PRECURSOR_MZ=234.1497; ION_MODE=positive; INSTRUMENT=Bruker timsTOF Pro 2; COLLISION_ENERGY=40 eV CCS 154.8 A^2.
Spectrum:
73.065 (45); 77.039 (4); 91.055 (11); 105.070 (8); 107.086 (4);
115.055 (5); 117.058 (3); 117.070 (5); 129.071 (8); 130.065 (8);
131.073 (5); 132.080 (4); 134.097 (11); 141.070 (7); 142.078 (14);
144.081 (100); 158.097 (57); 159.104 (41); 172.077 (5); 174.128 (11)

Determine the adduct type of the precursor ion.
[M+H-H2O]+
Anyone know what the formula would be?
C14H21NO3
Propose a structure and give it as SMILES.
COC(C)(C)C(=O)Nc1cc(CO)c(C)cc1C
